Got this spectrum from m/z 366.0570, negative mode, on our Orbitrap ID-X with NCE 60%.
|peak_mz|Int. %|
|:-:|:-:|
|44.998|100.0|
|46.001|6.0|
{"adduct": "[M+Cl]-", "formula": "C17H17NO4S", "smiles": "Cc1cc(C(=O)NCC(O)(c2ccsc2)c2ccco2)c(C)o1"}
